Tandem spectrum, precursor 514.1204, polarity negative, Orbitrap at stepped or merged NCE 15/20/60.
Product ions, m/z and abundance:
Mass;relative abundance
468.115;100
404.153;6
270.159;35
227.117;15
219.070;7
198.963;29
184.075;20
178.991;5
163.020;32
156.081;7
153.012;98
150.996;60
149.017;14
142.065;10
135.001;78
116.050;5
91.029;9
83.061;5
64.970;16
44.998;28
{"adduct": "[M+HCOO]-", "precursor_ion": "C23H24N5O5S2-", "neutral_losses": "CH2O2 (formic acid from the adduct) to 468.115", "formula": "C22H23N5O3S2", "smiles": "O=C(CCCc1c[nH]c2ccccc12)N1CCN(S(=O)(=O)c2cccc3nsnc23)CC1"}
